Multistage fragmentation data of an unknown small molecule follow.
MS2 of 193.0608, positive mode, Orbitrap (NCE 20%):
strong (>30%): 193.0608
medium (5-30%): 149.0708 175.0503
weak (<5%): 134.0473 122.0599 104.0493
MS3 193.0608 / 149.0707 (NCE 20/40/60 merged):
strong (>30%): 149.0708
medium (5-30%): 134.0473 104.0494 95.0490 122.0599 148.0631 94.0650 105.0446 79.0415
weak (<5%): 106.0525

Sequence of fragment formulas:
C9H9N2O3+, minus CO2 gives C8H9N2O+
{"adduct": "[M+H]+", "formula": "C9H8N2O3", "smiles": "Cn1ncc2cc(C(=O)O)cc(O)c21"}
